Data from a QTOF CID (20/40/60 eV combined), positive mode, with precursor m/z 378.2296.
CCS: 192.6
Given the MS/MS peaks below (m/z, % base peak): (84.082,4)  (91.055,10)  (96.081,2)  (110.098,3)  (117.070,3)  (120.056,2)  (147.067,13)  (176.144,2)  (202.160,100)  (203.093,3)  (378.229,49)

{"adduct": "[M+H]+", "neutral_mass": "377.2216", "precursor_ion": "C22H28N5O+", "fragments": "202.160 C14H20N+, 147.067 C7H7N4+, 91.055 C7H7+", "diagnostic_ions": "91.055 = benzyl/tropylium, 84.082 = tetrahydropyridinium (piperidine type)", "formula": "C22H27N5O", "rdbe": "12", "groups": "amide; tertiary amine; benzene ring; pyridine; piperidine; imidazole", "smiles": "CC(C(=O)NCc1nc2cccnc2[nH]1)N1CCC(Cc2ccccc2)CC1"}
